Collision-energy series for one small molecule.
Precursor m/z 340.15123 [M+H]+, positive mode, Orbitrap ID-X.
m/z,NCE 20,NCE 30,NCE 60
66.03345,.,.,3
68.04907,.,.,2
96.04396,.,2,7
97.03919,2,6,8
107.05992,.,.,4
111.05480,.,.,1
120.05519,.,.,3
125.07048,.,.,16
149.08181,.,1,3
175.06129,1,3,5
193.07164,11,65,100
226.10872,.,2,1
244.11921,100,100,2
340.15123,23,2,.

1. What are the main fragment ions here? 244.11921 C12H14N5O+, 125.07048 C6H9N2O+
2. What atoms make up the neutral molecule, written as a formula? C16H17N7O2
3. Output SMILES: Cc1cc(C)nc2nc(C(=O)N3CCC(Oc4ncccn4)C3)nn12
